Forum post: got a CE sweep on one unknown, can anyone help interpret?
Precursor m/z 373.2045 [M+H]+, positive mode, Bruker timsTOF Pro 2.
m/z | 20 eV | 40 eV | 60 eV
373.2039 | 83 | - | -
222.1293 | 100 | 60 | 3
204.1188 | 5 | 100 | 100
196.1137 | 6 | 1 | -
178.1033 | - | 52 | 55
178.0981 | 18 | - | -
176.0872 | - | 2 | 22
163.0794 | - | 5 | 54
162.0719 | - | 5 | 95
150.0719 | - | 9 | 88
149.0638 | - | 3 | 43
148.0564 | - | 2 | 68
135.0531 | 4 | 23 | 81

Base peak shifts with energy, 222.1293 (C13H17FNO+) first, then 204.1188 (C13H15FN+) at the top of the ramp.
{"formula": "C20H25FN4O2", "smiles": "CC(NC(=O)c1n[nH]c2c1CCC2)c1cc(F)ccc1N1CCC(O)CC1"}
